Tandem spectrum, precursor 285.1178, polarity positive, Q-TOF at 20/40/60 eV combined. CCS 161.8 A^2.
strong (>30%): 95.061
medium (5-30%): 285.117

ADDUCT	[M+H]+
FORMULA	C15H16N4S
PRECURSOR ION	C15H17N4S+
RDBE	10
SMILES	C=CCn1c(SCc2nccn2C)nc2ccccc21
